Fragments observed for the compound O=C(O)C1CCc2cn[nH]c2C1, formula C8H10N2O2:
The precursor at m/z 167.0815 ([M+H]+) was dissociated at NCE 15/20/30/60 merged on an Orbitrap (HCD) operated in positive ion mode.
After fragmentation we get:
- S [over 30%]: 121.0758 [C7H9N2+]; 167.0814 [C8H11N2O2+]
- M [5 to 30%]: 67.0539 [C5H7+]; 80.0491 [C5H6N+]; 81.0444 [C4H5N2+]; 94.0648 [C6H8N+]; 95.0488
- W [up to 5%]: 81.0569
